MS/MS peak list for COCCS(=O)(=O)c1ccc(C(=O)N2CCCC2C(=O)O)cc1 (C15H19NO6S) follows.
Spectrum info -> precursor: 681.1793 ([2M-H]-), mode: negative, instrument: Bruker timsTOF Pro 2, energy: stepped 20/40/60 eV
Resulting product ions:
big peaks:
199.044 340.087
mid-size peaks:
167.017 240.070 268.101 296.096
small peaks:
308.060
CCS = 240.7
